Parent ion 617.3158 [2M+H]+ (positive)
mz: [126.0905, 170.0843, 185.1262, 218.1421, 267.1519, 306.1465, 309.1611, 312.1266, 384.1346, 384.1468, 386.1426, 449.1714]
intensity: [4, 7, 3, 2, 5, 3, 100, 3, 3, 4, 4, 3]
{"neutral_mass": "308.1536", "formula": "C16H21FN2O3", "fragments": "309.1611 C16H22FN2O3+; 126.0905 C7H12NO+", "rdbe": "7", "smiles": "O(CCC(=O)NC1CCN(C(C)=O)CC1)c1ccc(F)cc1", "name": "N-(1-acetylpiperidin-4-yl)-3-(4-fluorophenoxy)propanamide", "instrument": "Bruker timsTOF Pro 2", "collision_energy": "20/40/60 eV combined", "ccs": "239.9"}
